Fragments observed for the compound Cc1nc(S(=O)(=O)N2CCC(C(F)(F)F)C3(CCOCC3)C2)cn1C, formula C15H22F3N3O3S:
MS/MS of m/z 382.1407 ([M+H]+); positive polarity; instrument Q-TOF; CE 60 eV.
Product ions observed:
74.0069 : 18 C2H4NS+
95.0610 : 100
96.0817 : 8 C6H10N+
101.0175 : 12
108.0809 : 9 C7H10N+
111.0559 : 7
115.0338 : 18
159.0232 : 79
164.0688 : 21 C7H9F3N+
176.0692 : 11 C8H9F3N+
178.0846 : 62 C8H11F3N+
222.1116 : 10
Ion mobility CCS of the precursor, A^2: 185.3
